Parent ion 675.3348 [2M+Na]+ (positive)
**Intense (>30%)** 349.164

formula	C18H22N4O2
fragments	349.164 C18H22N4NaO2+
instrument	Bruker timsTOF Pro 2
collision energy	20/40/60 eV combined
ccs	250.0
